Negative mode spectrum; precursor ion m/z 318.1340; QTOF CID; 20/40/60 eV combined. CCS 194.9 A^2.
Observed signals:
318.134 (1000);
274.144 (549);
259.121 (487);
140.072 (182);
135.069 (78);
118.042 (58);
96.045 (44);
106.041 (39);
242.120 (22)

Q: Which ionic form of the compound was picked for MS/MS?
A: [M-H]-
Q: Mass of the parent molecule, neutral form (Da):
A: 319.1420
Q: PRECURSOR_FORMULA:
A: C17H20NO5-
Q: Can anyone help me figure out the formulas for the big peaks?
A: 274.144 C16H20NO3-, 259.121 C15H17NO3-, 140.072 C7H10NO2-, 135.069 C8H9NO-, 118.042 C8H6O-
Q: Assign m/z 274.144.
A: C16H20NO3-
Q: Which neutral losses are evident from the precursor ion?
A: CO2 (carbon dioxide) to 274.144
Q: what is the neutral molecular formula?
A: C17H21NO5
Q: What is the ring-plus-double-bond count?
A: 8
Q: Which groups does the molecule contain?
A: carboxylic acid; amide; methoxy; benzene ring
Q: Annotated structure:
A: COc1cc(C(=O)O)ccc1CCNC(=O)C1CC2CCC1O2
